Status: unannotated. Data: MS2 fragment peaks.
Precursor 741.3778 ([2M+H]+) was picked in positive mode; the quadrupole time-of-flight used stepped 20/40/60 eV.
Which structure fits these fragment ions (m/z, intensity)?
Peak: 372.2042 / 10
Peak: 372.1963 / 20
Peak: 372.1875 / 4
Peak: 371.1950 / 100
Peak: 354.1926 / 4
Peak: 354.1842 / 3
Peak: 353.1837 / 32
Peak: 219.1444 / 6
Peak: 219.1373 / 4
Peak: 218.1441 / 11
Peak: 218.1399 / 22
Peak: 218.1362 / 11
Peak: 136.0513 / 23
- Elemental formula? C17H22N8O2
- Write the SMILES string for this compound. CNc1cnc(C(=O)NC2CCCC2NC(=O)c2cnc(NC)cn2)cn1
